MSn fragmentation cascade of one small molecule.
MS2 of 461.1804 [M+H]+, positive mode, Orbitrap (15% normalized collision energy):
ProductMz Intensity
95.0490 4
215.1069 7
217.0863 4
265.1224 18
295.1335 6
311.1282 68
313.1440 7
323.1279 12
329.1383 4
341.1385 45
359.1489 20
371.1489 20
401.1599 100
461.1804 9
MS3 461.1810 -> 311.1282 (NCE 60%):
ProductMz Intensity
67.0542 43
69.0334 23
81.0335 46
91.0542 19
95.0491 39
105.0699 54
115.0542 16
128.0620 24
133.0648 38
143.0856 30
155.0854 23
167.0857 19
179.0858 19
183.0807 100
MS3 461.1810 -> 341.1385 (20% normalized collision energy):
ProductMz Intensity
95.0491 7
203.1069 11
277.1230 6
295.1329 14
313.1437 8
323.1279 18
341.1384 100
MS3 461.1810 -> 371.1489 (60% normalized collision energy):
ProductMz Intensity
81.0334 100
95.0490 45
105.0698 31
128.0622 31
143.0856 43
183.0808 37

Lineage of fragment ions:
C24H29O9+ -(C5H10O5)-> C19H19O4+
C24H29O9+ -(C4H8O4)-> C20H21O5+
C24H29O9+ -(C3H6O3)-> C21H23O6+
Molecular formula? C24H28O9. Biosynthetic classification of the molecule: Terpenoids / Diterpenoids. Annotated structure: CC(=O)OCC12C(=O)CC(C)C3(CC(c4ccoc4)OC3=O)C1CCC(OC(C)=O)C21CO1. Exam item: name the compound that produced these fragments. Teucryeminone.
